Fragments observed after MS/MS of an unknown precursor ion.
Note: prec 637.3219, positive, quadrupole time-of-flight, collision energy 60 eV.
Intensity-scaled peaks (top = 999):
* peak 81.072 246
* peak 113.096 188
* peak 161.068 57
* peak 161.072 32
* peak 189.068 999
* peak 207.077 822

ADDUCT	[2M+H]+
NEUTRAL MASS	318.1580
PRECURSOR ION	C34H45N4O8+
FRAGMENTS	207.077 C10H11N2O3+, 189.068 C10H9N2O2+, 81.072 C6H9+
FORMULA	C17H22N2O4
RDBE	8
GROUPS	ester, methoxy, urea, benzene ring
SMILES	COC1CCCCC1OC(=O)c1cccc(N2CCNC2=O)c1
